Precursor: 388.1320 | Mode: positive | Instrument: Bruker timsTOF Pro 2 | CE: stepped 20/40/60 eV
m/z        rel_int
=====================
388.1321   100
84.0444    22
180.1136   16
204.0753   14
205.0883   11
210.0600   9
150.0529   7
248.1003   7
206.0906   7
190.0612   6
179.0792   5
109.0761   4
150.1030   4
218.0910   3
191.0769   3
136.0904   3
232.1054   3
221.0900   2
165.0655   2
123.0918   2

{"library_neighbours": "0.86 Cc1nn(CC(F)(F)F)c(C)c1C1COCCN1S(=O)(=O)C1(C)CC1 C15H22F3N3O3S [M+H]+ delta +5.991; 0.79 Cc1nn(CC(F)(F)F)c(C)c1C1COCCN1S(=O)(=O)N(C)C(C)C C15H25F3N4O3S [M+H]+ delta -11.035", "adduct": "[M+H]+", "formula": "C14H21F4N3O3S", "smiles": "Cc1nn(CC(F)(F)F)c(C)c1C1COCCN1S(=O)(=O)CCCF"}
